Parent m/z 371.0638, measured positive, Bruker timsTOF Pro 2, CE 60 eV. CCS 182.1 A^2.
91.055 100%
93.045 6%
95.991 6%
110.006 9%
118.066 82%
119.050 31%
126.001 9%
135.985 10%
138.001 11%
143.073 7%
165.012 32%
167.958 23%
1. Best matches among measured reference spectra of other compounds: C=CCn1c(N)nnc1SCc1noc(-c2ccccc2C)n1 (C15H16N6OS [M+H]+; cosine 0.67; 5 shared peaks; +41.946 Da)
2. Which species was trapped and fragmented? [M+H]+
3. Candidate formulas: C17H14N4O2S2 (+1.9 ppm), C9H18F3N2O6PS (-2.7 ppm), C13H11F5N2O5 (-6.2 ppm), C10H15FN4O8S (-7.9 ppm), C14H7F5N6O (-9.8 ppm); 182 CHNOPSFCl formulas within 10 ppm
4. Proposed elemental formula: C17H14N4O2S2
5. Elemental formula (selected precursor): C17H15N4O2S2+
6. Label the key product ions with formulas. 167.958 C6H2NOS2+; 165.012 C7H5N2OS+; 135.985 C6H2NOS+; 91.055 C7H7+
7. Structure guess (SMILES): Cc1cccc(-c2nc(CSc3nc4sccc4c(=O)n3C)no2)c1
